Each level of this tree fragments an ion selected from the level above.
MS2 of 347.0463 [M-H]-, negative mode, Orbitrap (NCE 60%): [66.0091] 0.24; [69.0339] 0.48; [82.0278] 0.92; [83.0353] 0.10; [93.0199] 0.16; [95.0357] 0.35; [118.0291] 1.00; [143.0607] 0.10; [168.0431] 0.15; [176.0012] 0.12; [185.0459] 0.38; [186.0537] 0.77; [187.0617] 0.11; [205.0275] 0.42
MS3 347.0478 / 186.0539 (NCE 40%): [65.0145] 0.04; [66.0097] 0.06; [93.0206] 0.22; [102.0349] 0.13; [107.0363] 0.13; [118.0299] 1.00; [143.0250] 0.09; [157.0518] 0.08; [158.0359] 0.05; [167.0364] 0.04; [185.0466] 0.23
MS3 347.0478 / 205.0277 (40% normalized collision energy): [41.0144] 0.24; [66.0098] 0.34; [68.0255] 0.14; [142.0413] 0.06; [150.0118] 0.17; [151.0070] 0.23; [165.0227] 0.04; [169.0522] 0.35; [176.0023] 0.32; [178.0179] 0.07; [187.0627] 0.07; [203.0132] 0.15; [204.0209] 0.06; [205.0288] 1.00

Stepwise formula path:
C16H13Cl2N4O-, minus C7H7Cl2 gives C9H6N4O-
C16H13Cl2N4O-, minus C7H7ClO gives C9H6ClN4-
{"formula": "C16H14Cl2N4O", "smiles": "Clc1ccc(OCc2ccccc2Cl)c(CNc2ncn[nH]2)c1"}
